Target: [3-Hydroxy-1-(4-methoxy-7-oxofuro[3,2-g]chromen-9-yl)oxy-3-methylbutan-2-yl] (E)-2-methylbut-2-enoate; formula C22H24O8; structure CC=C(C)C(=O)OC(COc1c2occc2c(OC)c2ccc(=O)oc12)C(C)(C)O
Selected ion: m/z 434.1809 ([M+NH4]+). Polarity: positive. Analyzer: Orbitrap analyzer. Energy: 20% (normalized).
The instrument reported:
strong (>30%): 231.0289 [C12H7O5+] 299.0916 [C17H15O5+]
medium (5-30%): 83.0491 [C5H7O+] 167.1068 [C10H15O2+] 233.0446 [C12H9O5+] 317.1021 [C17H17O6+] 399.1437 [C22H23O7+]
weak (<5%): 55.0543 [C4H7+] 185.1174 [C10H17O3+]
